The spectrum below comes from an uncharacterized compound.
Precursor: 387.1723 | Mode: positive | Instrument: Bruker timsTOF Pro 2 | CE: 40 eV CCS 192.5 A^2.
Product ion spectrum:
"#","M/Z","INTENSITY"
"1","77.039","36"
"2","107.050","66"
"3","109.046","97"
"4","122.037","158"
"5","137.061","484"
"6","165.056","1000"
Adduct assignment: [M+H]+
Neutral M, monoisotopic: 386.1642
Annotated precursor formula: C21H24FN2O4+
Identify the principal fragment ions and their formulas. 109.046 C7H6F+, 77.039 C6H5+
Fragment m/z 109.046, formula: C7H6F+
Loss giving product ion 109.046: C14H18N2O4
Any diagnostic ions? 109.046 = fluorobenzyl, 77.039 = phenyl
Q: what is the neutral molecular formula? C21H23FN2O4
Total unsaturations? 11
Anyone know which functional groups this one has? amide; methoxy; benzene ring; piperazine; aryl fluoride
Translate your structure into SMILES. COc1cc(OC)cc(C(=O)N2CCN(C(=O)Cc3cccc(F)c3)CC2)c1
What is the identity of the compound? 1-[4-(3,5-dimethoxybenzoyl)piperazin-1-yl]-2-(3-fluorophenyl)ethan-1-one
